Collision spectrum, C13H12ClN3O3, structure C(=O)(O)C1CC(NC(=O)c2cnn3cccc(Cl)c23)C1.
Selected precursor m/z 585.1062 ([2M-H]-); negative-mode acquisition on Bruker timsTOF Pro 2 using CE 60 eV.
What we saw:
#1 292.0500 ... 100
#2 151.0076 ... 77
#3 194.0112 ... 21
#4 117.0462 ... 12
#5 114.0571 ... 6
#6 97.0304 ... 5
